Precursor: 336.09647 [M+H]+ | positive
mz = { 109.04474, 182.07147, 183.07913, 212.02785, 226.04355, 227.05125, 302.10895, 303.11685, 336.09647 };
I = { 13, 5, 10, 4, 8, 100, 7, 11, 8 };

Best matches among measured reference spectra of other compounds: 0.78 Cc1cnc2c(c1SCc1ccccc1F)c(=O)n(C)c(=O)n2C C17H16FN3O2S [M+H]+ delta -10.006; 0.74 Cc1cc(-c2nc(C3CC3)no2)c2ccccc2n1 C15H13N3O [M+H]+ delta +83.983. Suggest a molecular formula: C19H14FN3S. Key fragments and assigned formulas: 227.05125 C12H9N3S+; 226.04355 C12H8N3S+; 109.04474 C7H6F+. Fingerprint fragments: 109.04474 = fluorobenzyl. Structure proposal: Cc1cc(-c2cccnc2)c(C#N)c(SCc2cccc(F)c2)n1. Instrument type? Orbitrap ID-X. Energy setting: 45% (normalized).
